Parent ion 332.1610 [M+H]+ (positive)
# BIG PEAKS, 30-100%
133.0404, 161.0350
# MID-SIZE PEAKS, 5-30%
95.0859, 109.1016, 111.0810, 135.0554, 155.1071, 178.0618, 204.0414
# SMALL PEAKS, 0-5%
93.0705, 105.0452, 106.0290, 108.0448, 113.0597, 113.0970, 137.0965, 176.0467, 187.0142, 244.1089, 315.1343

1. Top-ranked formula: C17H21N3O4
2. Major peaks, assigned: 178.0618 C8H8N3O2+; 161.0350 C8H5N2O2+; 133.0404 C7H5N2O+; 111.0810 C7H11O+; 95.0859 C7H11+
3. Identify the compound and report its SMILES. CCC1CC(CC(=O)Nc2ccc3oc(C(N)=O)nc3c2)CCO1
4. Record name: 5-[2-(2-ethyloxan-4-yl)acetamido]-1,3-benzoxazole-2-carboxamide
5. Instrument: Bruker timsTOF Pro 2
6. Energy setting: 40 eV
7. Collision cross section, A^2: 188.1
